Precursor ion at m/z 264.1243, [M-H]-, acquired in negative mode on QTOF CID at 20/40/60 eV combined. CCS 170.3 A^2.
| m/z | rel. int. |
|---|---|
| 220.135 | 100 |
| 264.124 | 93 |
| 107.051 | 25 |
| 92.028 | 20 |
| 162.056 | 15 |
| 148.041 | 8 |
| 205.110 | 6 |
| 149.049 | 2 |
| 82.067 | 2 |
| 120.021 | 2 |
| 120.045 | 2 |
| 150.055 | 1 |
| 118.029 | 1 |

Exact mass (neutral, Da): 265.1314. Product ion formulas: 220.135 C13H18NO2-; 205.110 C12H15NO2-; 162.056 C9H8NO2-; 148.041 C8H6NO2-; 107.051 C7H7O-; 92.028 C6H4O-. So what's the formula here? C14H19NO4. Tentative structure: C(C(C)C)C(NC(=O)c1ccc(OC)cc1)C(=O)O. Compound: (2R)-2-[(4-methoxyphenyl)formamido]-4-methylpentanoic acid.
